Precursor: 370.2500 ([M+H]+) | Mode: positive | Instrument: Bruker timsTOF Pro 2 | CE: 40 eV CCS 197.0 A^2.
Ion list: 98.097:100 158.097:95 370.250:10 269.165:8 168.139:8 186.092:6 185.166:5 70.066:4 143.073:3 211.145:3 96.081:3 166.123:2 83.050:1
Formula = C22H31N3O2
Smiles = CCc1cccc2c(CC(=O)NC3CCN(CC4CCOC4)CC3)c[nH]c12
Name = 2-(7-ethyl-1H-indol-3-yl)-N-{1-[(oxolan-3-yl)methyl]piperidin-4-yl}acetamide
